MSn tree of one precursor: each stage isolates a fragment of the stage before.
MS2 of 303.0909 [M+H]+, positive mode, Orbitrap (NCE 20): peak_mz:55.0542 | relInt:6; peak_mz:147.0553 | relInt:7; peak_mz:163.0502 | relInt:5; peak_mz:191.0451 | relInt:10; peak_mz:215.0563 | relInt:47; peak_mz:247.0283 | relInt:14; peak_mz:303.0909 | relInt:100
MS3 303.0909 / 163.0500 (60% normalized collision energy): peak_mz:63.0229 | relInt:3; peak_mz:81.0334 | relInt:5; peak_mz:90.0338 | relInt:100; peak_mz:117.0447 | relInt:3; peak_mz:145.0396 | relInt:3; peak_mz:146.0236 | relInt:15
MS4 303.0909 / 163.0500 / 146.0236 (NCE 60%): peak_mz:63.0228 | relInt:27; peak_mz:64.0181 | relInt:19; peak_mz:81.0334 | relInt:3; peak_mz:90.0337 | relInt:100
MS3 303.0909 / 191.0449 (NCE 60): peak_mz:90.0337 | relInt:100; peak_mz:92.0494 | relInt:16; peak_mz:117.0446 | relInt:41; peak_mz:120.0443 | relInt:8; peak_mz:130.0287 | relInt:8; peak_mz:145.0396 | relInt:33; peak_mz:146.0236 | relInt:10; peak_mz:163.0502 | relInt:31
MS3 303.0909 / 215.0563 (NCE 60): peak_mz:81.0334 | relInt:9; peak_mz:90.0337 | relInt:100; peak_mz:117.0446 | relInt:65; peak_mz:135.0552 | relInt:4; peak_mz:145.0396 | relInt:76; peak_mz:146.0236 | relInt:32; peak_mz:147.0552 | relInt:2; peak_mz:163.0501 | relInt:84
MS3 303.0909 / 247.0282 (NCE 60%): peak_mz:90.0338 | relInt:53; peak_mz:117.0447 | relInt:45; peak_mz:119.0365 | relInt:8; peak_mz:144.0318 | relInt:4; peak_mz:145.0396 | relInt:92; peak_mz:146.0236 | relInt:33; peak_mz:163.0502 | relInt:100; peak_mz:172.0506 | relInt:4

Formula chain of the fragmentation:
C14H15N4O2S+, minus C4H8S gives C10H7N4O2+
C14H15N4O2S+, minus C4H8 gives C10H7N4O2S+
What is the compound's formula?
C14H14N4O2S
Annotation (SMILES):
CCCCSc1nc(=O)c2nc3ccccc3c(=O)n2[nH]1
